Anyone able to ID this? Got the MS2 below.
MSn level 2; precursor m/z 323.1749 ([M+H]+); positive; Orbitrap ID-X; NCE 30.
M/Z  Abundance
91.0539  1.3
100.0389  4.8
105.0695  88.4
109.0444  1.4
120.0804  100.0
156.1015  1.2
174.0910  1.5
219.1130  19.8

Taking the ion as [M+H]+, the neutral mass is 323.1749 - 1.0073 = 322.1676 Da.
Taking C20H22N2O2 from the 14 candidates at 5 ppm (-1.6 ppm error, RDBE 11).
Key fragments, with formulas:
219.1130 C12H15N2O2+, loss of C8H8
120.0804 C8H10N+, loss of C12H13NO2
105.0695 C8H9+, loss of C12H14N2O2
100.0389 C4H6NO2+, loss of C16H17N
Output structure Cc1ccc(N2CC(C(=O)NC(C)c3ccccc3)CC2=O)cc1, formula C20H22N2O2.
